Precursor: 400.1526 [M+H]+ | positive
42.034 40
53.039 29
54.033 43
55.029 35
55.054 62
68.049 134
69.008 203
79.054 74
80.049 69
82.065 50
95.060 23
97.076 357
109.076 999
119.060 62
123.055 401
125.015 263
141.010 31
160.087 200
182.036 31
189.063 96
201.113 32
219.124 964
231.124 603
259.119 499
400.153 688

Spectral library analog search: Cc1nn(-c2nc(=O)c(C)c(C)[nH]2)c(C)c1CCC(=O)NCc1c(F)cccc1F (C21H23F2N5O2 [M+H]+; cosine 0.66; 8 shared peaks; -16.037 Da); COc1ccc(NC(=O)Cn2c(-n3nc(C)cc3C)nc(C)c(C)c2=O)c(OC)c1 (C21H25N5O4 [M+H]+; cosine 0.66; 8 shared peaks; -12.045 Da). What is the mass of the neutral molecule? 399.1462. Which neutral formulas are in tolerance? C15H27FNO8P (-1.3 ppm), C20H22ClN5O2 (-2.2 ppm), C19H27FNO3PS (+5.0 ppm); 61 CHNOPSFCl formulas within 5 ppm. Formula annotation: C20H22ClN5O2. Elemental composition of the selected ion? C20H23ClN5O2+. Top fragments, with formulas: 231.124 C12H15N4O+, 219.124 C11H15N4O+, 109.076 C6H9N2+. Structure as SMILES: Cc1cc(C)n(-c2nc(C)c(C)c(=O)n2CC(=O)NCc2ccccc2Cl)n1. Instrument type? Orbitrap ID-X, MSn scans merged into one pseudo-MS2. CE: NCE 20/30/40/60 merged.
